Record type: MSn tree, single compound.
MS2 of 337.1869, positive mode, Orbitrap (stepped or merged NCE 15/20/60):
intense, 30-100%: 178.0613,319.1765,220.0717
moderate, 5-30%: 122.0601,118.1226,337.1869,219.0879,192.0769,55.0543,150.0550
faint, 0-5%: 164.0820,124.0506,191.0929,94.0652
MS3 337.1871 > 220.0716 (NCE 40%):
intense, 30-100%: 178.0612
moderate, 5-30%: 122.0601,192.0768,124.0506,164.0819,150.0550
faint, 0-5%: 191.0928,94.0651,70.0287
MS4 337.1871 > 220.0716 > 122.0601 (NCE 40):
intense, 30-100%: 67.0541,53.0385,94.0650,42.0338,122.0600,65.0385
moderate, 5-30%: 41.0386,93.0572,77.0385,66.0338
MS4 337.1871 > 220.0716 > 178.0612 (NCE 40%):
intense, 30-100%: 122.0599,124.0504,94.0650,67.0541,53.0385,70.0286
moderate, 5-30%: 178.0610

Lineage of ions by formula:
C16H25N4O4+ -(C6H15NO)-> C10H10N3O3+ -(C3H2N2O2)-> C7H8NO+
C16H25N4O4+ -(C6H15NO)-> C10H10N3O3+ -(C2H2O)-> C8H8N3O2+
Q: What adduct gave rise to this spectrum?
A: [M+H]+
Q: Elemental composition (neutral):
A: C16H24N4O4
Q: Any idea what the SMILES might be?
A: N(C(=O)CCc1c(C)[nH]c2cc(=O)[nH]n2c1=O)C(CO)C(C)CC
